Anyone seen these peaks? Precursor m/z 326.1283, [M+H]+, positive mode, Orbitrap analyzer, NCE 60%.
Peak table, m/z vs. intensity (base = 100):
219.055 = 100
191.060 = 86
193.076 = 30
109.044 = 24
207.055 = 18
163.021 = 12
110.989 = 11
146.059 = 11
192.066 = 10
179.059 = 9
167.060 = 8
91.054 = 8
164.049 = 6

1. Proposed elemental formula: C21H15N3O
2. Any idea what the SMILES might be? C(#N)c1cc(C(=O)Nc2ccccc2C)n2ccc3ccccc3c12
